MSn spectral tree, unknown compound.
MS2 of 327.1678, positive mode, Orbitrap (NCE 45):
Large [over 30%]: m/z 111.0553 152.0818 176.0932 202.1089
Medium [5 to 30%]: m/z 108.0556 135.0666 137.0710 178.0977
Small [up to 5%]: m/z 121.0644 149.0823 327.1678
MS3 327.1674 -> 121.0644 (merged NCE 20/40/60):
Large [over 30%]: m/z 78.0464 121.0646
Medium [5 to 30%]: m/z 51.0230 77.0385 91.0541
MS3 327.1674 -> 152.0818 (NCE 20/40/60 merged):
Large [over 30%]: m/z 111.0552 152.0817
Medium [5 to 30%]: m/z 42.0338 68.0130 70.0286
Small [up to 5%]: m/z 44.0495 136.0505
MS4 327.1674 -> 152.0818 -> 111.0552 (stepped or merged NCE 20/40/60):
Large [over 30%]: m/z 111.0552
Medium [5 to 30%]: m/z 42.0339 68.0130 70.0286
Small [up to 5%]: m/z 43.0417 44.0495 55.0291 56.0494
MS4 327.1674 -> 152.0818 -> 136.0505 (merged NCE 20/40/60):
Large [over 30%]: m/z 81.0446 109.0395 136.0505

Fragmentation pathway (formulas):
C15H19N8O+ -(C8H9N5)-> C7H10N3O+ -(C2H3N)-> C5H7N2O+
C15H19N8O+ -(C8H9N5)-> C7H10N3O+ -(CH4)-> C6H6N3O+
{"adduct": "[M+H]+", "formula": "C15H18N8O", "smiles": "COc1cc(N2CCN(c3nccn4c(C)nnc34)CC2)ncn1"}
